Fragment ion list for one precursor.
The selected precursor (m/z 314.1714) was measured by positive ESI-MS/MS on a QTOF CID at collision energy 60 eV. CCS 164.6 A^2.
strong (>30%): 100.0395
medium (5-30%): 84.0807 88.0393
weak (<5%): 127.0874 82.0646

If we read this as [M+H]+, the neutral should be 314.1714 - 1.0073 = 313.1641 Da.
Of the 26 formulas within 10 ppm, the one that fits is C14H23N3O5 (+1.1 ppm, RDBE 5).
Fragment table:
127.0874 C6H11N2O+, loss of C8H13NO4
100.0395 C4H6NO2+, loss of C10H18N2O3
88.0393 C3H6NO2+, loss of C11H18N2O3
84.0807 C5H10N+, loss of C9H14N2O5; tetrahydropyridinium (piperidine type)
82.0646 C5H8N+, loss of C9H16N2O5
Annotated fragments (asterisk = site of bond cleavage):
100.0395 *CN1CCOC1=O
88.0393 *NC(=O)OCC
84.0807 *C1CCCN(*)C1
82.0646 *C1CCCN(*)C1
Formula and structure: C14H23N3O5; CCOC(=O)NC1CCCN(C(=O)CCN2CCOC2=O)C1
The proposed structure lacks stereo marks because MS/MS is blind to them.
